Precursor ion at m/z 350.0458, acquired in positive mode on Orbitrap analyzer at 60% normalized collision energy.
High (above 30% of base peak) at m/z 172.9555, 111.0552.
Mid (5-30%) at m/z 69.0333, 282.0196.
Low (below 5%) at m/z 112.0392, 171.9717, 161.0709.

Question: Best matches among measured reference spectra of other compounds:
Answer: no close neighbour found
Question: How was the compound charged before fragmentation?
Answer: [M+H]+
Question: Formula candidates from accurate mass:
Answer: C16H13Cl2N3O2 (+0.1 ppm), C10H11N3O11 (-2.4 ppm), C9H17FNO8PS (-3.2 ppm); 57 CHNOPSFCl formulas within 5 ppm
Question: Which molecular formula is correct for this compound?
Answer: C16H13Cl2N3O2
Question: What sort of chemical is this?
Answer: Benzene and substituted derivatives / Benzoic acids and derivatives
Question: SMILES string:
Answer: O=C(Nc1ccnc(NC(=O)C2CC2)c1)c1c(Cl)cccc1Cl
